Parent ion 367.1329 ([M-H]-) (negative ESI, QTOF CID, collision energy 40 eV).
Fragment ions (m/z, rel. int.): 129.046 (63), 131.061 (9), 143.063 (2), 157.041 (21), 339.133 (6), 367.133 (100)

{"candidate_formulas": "C10H19ClF2N10O (+0.5 ppm), C20H21ClN4O (-0.6 ppm), C15H23F3N2O3S (+5.5 ppm), C13H23F2N4O4P (-6.3 ppm), C23H25ClS (+9.9 ppm); 100 CHNOPSFCl formulas within 10 ppm", "formula": "C20H21ClN4O", "fragments": "157.041 C9H5N2O-, 131.061 C8H7N2-, 129.046 C8H5N2-", "smiles": "O=C(Cc1c[nH]c2ncccc12)N1CCCN(c2ccccc2Cl)CC1"}
